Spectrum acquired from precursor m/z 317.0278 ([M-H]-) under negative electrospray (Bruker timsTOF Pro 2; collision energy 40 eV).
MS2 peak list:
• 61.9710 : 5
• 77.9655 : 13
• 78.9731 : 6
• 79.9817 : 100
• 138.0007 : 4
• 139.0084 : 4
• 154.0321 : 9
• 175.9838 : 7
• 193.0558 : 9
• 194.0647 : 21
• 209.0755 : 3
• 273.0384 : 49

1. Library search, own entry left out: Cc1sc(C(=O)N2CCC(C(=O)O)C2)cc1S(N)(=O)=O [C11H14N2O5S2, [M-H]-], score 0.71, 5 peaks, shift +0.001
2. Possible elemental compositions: C19H10O3S (0.0 ppm), C17H12F2S2 (+0.7 ppm), C11H14N2O5S2 (+2.1 ppm); 89 CHNOPSFCl formulas within 10 ppm
3. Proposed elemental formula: C11H14N2O5S2
4. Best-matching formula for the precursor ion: C11H13N2O5S2-
5. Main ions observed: 273.0384 C10H13N2O3S2-; 194.0647 C10H12NOS-; 175.9838 C5H6NO2S2-; 154.0321 C7H8NOS-; 79.9817 H2NO2S-; 78.9731 HNO2S-; 77.9655 NO2S-; 61.9710 NOS-
6. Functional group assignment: carboxylic acid; amide; sulfonamide; pyrrolidine; thiophene
7. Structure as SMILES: Cc1sc(C(=O)N2CCCC2C(=O)O)cc1S(N)(=O)=O
